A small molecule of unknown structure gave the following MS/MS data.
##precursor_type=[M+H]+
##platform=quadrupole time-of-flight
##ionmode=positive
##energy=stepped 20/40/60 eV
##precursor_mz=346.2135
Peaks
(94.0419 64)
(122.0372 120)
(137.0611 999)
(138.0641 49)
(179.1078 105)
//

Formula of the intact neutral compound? C19H27N3O3. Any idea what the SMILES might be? COc1cc(CNc2nnc(CC3CCCC3)o2)ccc1OC(C)C.
